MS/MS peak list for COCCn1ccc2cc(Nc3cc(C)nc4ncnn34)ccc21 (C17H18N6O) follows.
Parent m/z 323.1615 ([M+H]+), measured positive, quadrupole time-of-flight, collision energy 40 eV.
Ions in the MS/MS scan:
mz 109.0516 intensity 59; mz 129.0579 intensity 13; mz 174.0919 intensity 12; mz 207.0909 intensity 5; mz 222.0944 intensity 4; mz 223.0975 intensity 4; mz 237.1022 intensity 6; mz 239.1187 intensity 28; mz 249.1134 intensity 11; mz 250.1103 intensity 12; mz 263.1057 intensity 9; mz 264.1148 intensity 27; mz 277.1203 intensity 60; mz 291.1360 intensity 18; mz 296.1512 intensity 6; mz 323.1619 intensity 100
CCS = 183.1
